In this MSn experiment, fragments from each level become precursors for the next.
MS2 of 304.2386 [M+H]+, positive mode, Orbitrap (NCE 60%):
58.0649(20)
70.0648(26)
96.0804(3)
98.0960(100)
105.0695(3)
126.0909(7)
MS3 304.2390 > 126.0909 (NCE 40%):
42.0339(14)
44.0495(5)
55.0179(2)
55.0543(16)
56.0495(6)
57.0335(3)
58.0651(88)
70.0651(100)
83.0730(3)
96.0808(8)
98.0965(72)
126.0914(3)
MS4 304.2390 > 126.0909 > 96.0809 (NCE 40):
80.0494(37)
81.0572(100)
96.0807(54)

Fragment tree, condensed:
C18H30N3O+ -(C11H18N2)-> C7H12NO+ -(CH2O)-> C6H10N+
Q: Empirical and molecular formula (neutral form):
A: C18H29N3O
Q: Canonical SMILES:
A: Cc1ccc(C(CNC(=O)C2CCCN(C)C2)N(C)C)cc1
